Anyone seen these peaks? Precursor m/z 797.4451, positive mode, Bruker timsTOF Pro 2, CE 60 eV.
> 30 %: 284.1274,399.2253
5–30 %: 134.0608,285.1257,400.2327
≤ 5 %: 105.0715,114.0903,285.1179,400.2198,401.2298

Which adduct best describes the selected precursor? [2M+H]+
Empirical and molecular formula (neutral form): C21H29F3N2O2
Which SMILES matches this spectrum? CC1CN(Cc2ccc(C(=O)NC3CCCCC3C(F)(F)F)cc2)CC(C)O1
